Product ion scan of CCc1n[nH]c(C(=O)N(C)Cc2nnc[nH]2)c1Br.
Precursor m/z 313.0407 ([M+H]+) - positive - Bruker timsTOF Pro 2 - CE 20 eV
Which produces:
70.041=0.02
113.083=0.79
200.966=1.00
232.009=0.07
269.999=0.03
313.041=0.83
